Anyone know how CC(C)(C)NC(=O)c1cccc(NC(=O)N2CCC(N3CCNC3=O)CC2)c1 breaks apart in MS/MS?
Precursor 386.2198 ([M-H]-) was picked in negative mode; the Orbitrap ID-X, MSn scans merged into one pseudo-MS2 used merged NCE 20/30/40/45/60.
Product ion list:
41.9983(66) CNO-
44.9977(3)
85.0403(5) C3H5N2O-
92.0505(78) C6H6N-
118.0298(19) C7H4NO-
168.1140(51) C8H14N3O-
170.0972(6)
191.1184(2) C11H15N2O-
217.0981(93) C12H13N2O2-
340.1665(8) C19H22N3O3-
386.2197(100) C20H28N5O3-
